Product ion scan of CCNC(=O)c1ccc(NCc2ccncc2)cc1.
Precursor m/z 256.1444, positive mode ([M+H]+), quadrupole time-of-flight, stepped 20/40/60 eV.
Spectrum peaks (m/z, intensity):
above 30% of base peak	93.0573 211.0871
5-30%	80.0494 92.0495 120.0442 185.1078 256.1448
below 5%	65.0384 67.0415 91.0416 119.0367 163.0866 168.0700 177.1024 182.0841 183.0910
